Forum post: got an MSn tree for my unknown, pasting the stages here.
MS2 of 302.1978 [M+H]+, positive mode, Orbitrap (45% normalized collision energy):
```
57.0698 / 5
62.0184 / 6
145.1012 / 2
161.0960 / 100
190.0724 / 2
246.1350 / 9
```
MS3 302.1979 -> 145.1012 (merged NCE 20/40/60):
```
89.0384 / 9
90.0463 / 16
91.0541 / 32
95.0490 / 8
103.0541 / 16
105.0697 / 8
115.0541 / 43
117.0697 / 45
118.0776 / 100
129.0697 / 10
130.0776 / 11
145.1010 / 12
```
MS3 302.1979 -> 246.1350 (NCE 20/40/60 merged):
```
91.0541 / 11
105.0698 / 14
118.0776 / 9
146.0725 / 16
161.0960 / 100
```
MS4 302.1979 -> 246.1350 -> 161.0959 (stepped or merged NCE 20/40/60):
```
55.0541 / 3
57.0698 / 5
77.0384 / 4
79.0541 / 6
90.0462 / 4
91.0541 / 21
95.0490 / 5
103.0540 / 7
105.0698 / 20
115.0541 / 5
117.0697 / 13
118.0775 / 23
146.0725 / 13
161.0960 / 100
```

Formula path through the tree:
C16H24N5O+ -(C5H11N5O)-> C11H13+
C16H24N5O+ -(C4H8)-> C12H16N5O+ -(CH3N5)-> C11H13O+
{"formula": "C16H23N5O", "name": "4-tert-butyl-N-(2-butyl-2H-tetrazol-5-yl)benzamide", "smiles": "c1cc(C(C)(C)C)ccc1C(=O)Nc1nnn(CCCC)n1"}
